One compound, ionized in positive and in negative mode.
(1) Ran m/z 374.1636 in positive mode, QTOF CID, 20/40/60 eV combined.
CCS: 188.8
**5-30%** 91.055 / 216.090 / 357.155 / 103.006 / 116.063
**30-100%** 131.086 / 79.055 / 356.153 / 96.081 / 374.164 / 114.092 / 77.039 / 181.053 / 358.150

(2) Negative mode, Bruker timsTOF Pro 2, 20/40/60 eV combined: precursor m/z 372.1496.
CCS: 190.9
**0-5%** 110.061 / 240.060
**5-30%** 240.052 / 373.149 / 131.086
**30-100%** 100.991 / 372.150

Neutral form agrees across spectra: 373.1563 from 374.1636 as [M+H]+; 373.1569 from 372.1496 as [M-H]-.
formula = C20H24ClN3O2
fragments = from the [M-H]- precursor, 131.086 C10H11-, 100.991 C3H2ClN2-
smiles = O=C(Cc1cccc(C2CC2)c1)NC1CC(Cn2cc(Cl)cn2)CC1O
